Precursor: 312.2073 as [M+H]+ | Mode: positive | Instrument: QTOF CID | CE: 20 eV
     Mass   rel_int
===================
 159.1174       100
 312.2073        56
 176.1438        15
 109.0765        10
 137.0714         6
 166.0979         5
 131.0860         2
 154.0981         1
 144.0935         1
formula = C19H25N3O
name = 2-(1-methyl-1H-pyrazol-4-yl)-1-(3,3,7-trimethyl-1,2,3,4-tetrahydroisoquinolin-2-yl)propan-1-one
smiles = Cc1ccc2c(c1)CN(C(=O)C(C)c1cnn(C)c1)C(C)(C)C2
